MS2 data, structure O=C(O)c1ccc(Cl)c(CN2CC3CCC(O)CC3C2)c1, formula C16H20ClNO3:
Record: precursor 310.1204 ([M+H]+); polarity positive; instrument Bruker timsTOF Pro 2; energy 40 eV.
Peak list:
Ion m/z	I	Annotation
169.006	100.0	C8H6ClO2+
310.121	7.9	C16H21ClNO3+
95.086	5.9	C7H11+
292.110	5.5	C16H19ClNO2+
141.011	4.1	C7H6ClO+
122.097	3.5	C8H12N+
198.033	2.1	C9H9ClNO2+
140.108	2.1	C8H14NO+
